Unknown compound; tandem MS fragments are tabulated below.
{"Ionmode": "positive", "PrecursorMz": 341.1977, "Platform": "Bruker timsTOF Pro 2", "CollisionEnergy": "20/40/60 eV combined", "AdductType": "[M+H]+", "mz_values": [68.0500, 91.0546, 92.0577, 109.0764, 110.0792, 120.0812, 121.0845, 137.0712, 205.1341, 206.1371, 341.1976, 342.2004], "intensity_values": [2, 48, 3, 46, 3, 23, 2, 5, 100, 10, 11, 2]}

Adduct [M+H]+ -> M = 341.1977 - 1.0073 = 340.1904 Da
10 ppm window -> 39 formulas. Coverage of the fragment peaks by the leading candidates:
C19H24N4O2 +1.5 ppm, 93%
C16H25FN4O3 -1.9 ppm, 93%
C17H29N2O3P -3.4 ppm, 92%
C18H29ClN2O2 -3.9 ppm, 92%
C16H28N4O2S -8.4 ppm, 93%
Equal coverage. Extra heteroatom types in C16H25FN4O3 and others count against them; C19H24N4O2 stands (+1.5 ppm, RDBE 10).
Top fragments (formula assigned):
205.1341 C12H17N2O+, loss of C7H8N2O
137.0712 C7H9N2O+, loss of C12H16N2O
120.0812 C8H10N+, loss of C11H15N3O2
109.0764 C6H9N2+, loss of C13H16N2O2
91.0546 C7H7+, loss of C12H18N4O2; benzyl/tropylium
Pieces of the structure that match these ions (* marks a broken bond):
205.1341 *N(C)C1CCN(Cc2ccccc2)C1=O
137.0712 *C(=O)Cc1c(C)n[nH]c1C
120.0812 *CN(*)Cc1ccccc1
109.0764 *Cc1c(C)n[nH]c1C
What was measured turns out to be C1CN(Cc2ccccc2)C(=O)C1N(C)C(=O)Cc1c(C)n[nH]c1C, i.e. C19H24N4O2.
